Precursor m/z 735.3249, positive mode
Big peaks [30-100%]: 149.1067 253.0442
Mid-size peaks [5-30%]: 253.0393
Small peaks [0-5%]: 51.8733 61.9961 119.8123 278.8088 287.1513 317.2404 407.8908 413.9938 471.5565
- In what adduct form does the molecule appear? [2M+Na]+
- What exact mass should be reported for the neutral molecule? 356.1671
- Top-ranked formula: C19H24N4OS
- Suggested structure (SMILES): Cc1cccc(Cc2cnc(NC(=O)N3CCN(C4CC4)CC3)s2)c1
- Putative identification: 4-cyclopropyl-N-{5-[(3-methylphenyl)methyl]-1,3-thiazol-2-yl}piperazine-1-carboxamide
- Instrument: Bruker timsTOF Pro 2
- Energy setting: 60 eV
- CCS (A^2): 281.9
